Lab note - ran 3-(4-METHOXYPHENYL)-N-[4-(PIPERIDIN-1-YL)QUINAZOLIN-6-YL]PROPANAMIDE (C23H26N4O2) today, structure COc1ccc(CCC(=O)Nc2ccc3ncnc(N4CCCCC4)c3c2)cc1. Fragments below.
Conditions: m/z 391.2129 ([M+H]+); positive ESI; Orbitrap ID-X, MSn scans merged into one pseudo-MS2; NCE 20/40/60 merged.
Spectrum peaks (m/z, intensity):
[186.066 0.16 | 212.118 0.24 | 213.077 0.11 | 227.142 0.18 | 228.137 0.35 | 229.145 0.14 | 269.140 1.00 | 391.213 0.34]
